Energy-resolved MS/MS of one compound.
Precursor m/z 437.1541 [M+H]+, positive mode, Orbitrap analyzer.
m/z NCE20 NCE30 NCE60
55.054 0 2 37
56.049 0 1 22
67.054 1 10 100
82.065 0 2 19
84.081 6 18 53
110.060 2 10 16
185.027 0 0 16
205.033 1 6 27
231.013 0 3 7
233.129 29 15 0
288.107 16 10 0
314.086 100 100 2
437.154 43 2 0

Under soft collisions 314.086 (C12H11F3N5O2+) leads; under hard collisions 67.054 (C5H7+) leads.
Question: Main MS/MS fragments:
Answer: 314.086 C12H11F3N5O2+; 288.107 C11H13F3N5O+; 233.129 C13H17N2O2+; 205.033 C6H4F3N4O+; 185.027 C6H3F2N4O+; 110.060 C6H8NO+; 84.081 C5H10N+; 82.065 C5H8N+
Question: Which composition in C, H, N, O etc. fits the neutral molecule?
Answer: C19H19F3N6O3
Question: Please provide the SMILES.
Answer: COc1ccccc1NC(=O)N1CCC(COc2ccc3nnc(C(F)(F)F)n3n2)C1
